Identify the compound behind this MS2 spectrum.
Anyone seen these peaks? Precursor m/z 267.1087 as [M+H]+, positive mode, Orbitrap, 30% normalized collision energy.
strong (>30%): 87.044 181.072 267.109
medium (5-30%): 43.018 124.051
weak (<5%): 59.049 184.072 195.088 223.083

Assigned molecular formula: C11H14N4O4. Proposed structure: c1nc2c(c(=O)n(C)c(=O)n2C)n1CC1OCCO1. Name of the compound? Doxofylline.
